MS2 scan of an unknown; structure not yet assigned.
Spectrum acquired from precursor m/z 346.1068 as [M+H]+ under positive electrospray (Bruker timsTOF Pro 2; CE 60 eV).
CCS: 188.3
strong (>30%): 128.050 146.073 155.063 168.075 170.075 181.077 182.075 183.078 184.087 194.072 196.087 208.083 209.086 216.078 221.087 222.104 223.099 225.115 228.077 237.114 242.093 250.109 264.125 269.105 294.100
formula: C16H16ClN5O2
smiles: Cc1nn(C)c(C=Cc2cc(C(=O)O)c3c(C)nn(C)c3n2)c1Cl
